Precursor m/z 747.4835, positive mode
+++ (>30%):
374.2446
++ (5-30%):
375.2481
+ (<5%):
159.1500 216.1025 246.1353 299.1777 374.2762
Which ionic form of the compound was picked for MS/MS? [2M+H]+. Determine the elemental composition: C21H31N3O3. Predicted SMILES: Cc1ccc(N2CCC(C(=O)N3CCC(OCCCN)CC3)C2=O)cc1C. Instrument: Bruker timsTOF Pro 2. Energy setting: 40 eV. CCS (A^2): 264.5.
